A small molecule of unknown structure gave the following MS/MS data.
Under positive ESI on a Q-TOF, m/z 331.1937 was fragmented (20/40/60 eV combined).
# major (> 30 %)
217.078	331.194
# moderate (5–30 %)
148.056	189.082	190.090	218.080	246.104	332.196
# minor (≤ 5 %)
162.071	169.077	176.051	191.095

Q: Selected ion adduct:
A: [M+H]+
Q: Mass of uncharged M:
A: 330.1856
Q: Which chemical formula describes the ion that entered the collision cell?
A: C18H24FN4O+
Q: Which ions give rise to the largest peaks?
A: 246.104 C13H13FN3O+; 217.078 C12H10FN2O+; 190.090 C11H11FN2+; 189.082 C11H10FN2+; 176.051 C10H7FNO+; 169.077 C11H9N2+; 162.071 C10H9FN+; 148.056 C9H7FN+
Q: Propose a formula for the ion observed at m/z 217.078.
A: C12H10FN2O+
Q: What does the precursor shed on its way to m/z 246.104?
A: C5H11N
Q: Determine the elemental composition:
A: C18H23FN4O
Q: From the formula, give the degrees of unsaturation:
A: 9
Q: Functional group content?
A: amide, secondary amine, benzene ring, piperazine, pyrazole, aryl fluoride
Q: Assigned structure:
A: Cc1cc(C)n(-c2ccc(C(=O)N3CC(C)NC(C)C3)cc2F)n1
